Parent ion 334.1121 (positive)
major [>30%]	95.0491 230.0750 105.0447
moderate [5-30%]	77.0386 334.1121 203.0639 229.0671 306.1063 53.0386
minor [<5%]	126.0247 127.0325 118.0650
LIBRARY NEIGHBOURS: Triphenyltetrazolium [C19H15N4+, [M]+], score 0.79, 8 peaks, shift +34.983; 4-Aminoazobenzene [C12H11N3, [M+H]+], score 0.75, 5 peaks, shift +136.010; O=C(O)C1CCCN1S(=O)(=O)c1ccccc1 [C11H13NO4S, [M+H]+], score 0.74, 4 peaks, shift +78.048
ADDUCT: [M]+
FORMULA: C18H16N5S+
FRAGMENTS: 77.0386 C6H5+
SMILES: Cc1nc(-[n+]2nc(-c3ccccc3)nn2-c2ccccc2)sc1C
NAME: Thiazolyl Blue cation
INSTRUMENT: Orbitrap ID-X
COLLISION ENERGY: NCE 20
